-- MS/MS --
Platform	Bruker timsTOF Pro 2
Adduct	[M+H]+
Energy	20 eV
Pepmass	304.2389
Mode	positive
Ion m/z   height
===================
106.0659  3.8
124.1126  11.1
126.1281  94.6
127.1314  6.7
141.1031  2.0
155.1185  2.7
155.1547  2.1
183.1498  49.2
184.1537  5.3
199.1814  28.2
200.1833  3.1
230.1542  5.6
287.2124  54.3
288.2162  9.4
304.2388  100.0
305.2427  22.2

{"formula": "C18H29N3O", "smiles": "CCN1CCC(N(C)C(=O)CC(N)c2ccccc2)C(C)C1", "name": "3-amino-N-(1-ethyl-3-methylpiperidin-4-yl)-N-methyl-3-phenylpropanamide"}
